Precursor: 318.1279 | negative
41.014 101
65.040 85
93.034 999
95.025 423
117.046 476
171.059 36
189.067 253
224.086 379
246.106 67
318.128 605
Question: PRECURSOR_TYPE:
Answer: [M-H]-
Question: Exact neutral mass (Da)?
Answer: 319.1354
Question: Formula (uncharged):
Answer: C16H21N3O2S
Question: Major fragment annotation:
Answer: 246.106 C13H16N3S-; 224.086 C10H14N3OS-; 93.034 C6H5O-; 65.040 C5H5-
Question: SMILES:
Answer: CC(Oc1ccccc1)C(=O)Nc1nnc(CC(C)(C)C)s1
Question: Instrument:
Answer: Orbitrap ID-X, MSn scans merged into one pseudo-MS2
Question: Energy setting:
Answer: stepped or merged NCE 20/40/45/60
